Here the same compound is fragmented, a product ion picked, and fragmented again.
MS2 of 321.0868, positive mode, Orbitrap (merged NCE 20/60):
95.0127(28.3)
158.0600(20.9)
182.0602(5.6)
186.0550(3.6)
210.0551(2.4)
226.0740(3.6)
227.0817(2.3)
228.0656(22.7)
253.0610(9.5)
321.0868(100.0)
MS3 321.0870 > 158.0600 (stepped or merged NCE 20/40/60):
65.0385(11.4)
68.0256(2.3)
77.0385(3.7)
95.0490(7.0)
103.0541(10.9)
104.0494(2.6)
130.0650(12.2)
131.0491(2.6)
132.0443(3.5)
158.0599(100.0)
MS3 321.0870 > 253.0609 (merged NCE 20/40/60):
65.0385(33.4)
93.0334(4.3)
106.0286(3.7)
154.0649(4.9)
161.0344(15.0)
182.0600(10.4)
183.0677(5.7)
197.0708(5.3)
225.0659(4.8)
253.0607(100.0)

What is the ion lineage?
C18H13N2O4+ -(C8H5NO3)-> C10H8NO+
C18H13N2O4+ -(C4H4O)-> C14H9N2O3+
Ion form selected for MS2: [M+H]+. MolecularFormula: C18H12N2O4. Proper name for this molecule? N-[4-(1,3-benzoxazol-2-yl)-3-hydroxyphenyl]-2-furamide. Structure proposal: O=C(Nc1ccc(-c2nc3ccccc3o2)c(O)c1)c1ccco1.
